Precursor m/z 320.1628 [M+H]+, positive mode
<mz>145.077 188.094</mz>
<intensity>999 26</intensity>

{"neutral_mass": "319.1545", "candidate_formulas": "C16H22ClN5 (-2.7 ppm), C17H17N7 (+3.1 ppm), C11H24F3N3O2S (+4.4 ppm), C9H21N9O2S (+5.1 ppm), C16H27ClFNS (+5.8 ppm); 33 CHNOPSFCl formulas within 10 ppm", "formula": "C17H17N7", "smiles": "c1nc(NCc2ccc3cnn(C)c3c2)c2ncn(C3CC3)c2n1", "name": "9-cyclopropyl-N-[(1-methyl-1H-indazol-6-yl)methyl]-9H-purin-6-amine", "instrument": "Bruker timsTOF Pro 2", "collision_energy": "40 eV", "ccs": "178.1"}
